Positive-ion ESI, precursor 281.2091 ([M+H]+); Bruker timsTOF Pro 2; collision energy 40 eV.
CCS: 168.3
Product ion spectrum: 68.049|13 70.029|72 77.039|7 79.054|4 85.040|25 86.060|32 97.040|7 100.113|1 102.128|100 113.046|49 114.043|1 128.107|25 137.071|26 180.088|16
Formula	C13H24N6O
Smiles	CCCN(CCC)C(=O)NC(C)c1nnnn1C1CC1
